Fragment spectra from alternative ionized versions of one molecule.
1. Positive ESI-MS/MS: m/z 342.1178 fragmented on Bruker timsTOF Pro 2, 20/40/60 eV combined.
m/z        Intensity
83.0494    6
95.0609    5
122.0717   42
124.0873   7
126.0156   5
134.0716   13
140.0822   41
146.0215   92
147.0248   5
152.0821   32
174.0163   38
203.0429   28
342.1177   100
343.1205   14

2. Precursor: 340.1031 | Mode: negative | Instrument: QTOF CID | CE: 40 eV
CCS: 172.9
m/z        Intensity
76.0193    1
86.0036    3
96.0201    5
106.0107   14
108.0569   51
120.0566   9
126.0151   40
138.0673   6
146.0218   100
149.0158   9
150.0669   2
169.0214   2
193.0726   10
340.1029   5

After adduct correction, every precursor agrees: 341.1105 from 342.1178 as [M+H]+, 341.1104 from 340.1031 as [M-H]-.
{"formula": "C14H14F3N5O2", "fragments": "from the [M+H]+ precursor, 174.0163 C7H3F3NO+, 152.0821 C7H10N3O+, 146.0215 C6H3F3N+, 140.0822 C6H10N3O+, 122.0717 C6H8N3+", "smiles": "O=C(NCC1CCOC1c1ncn[nH]1)c1ncccc1C(F)(F)F", "name": "N-{[(2S,3S)-2-(1H-1,2,4-triazol-5-yl)oxolan-3-yl]methyl}-3-(trifluoromethyl)pyridine-2-carboxamide"}
